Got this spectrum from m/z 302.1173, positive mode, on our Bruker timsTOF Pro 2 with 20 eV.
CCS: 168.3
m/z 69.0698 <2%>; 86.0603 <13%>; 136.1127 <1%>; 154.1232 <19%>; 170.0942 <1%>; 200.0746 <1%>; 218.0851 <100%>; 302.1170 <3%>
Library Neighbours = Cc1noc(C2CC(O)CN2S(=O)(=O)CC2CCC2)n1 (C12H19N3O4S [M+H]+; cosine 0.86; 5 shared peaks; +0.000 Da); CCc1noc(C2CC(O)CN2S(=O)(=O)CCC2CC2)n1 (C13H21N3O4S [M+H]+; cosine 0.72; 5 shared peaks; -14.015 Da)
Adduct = [M+H]+
Neutral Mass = 301.1096
Candidate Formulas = C12H19N3O4S (+1.3 ppm), C15H16ClN5 (+2.0 ppm), C15H18F3NS (-3.9 ppm), C14H21Cl2N3 (-4.1 ppm), C9H17F2N3O6 (+4.9 ppm); 44 CHNOPSFCl formulas within 10 ppm
Formula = C12H19N3O4S
Precursor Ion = C12H20N3O4S+
Name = (3S,5R)-1-(2-cyclopropylethanesulfonyl)-5-(3-methyl-1,2,4-oxadiazol-5-yl)pyrrolidin-3-ol
Smiles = C1(O)CC(c2nc(C)no2)N(S(=O)(=O)CCC2CC2)C1
